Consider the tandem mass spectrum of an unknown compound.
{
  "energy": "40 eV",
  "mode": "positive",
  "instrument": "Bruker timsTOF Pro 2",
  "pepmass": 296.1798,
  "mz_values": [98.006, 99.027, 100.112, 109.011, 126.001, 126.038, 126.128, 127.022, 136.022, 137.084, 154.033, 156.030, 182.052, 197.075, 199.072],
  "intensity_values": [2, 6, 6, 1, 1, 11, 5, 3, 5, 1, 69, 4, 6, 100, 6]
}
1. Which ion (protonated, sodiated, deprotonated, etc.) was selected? [M+H]+
2. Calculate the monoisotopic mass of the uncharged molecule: 295.1718
3. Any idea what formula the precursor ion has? C15H26N3OS+
4. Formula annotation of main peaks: 197.075 C9H13N2OS+; 154.033 C7H8NOS+; 126.038 C6H8NS+
5. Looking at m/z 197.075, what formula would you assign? C9H13N2OS+
6. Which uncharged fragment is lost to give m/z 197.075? C6H13N
7. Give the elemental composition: C15H25N3OS
8. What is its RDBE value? 5
9. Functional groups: amide; tertiary amine; piperidine; thiazole
10. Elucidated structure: CC1CCCN(CCNC(=O)c2scnc2C(C)C)C1
